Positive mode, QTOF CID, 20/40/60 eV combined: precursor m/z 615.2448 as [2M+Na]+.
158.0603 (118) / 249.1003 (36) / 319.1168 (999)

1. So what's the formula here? C16H16N4O2
2. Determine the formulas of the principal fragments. 319.1168 C16H16N4NaO2+; 249.1003 C14H14N2NaO+; 158.0603 C10H8NO+
3. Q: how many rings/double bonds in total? 11
4. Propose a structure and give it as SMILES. Cn1ccc2c(C(=O)NC(c3ncon3)C3CC3)cccc21
